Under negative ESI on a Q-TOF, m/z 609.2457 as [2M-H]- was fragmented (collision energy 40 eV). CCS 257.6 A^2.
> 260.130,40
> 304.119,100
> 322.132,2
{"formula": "C16H19NO5", "fragments": "304.119 C16H18NO5-, 260.130 C15H18NO3-", "smiles": "O1C2CCC1C(C(=O)Nc1cc(COC)cc(C(=O)O)c1)C2"}
